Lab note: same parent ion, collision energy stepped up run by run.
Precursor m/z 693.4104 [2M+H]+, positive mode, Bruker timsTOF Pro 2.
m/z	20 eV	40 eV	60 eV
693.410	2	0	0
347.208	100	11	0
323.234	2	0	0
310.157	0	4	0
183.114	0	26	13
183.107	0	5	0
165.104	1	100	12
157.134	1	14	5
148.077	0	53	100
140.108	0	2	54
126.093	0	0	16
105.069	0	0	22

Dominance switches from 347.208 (C18H27N4O3+) to 148.077 (C9H10NO+) across the collision energy range.
FRAGMENTS	347.208 C18H27N4O3+, 183.114 C9H15N2O2+, 165.104 C9H13N2O+, 157.134 C8H17N2O+, 148.077 C9H10NO+, 140.108 C8H14NO+, 126.093 C7H12NO+, 105.069 C8H9+
FORMULA	C18H26N4O3
SMILES	C(=O)(NC)C1CCC(NC(=O)NCc2ccc(CC(N)=O)cc2)CC1
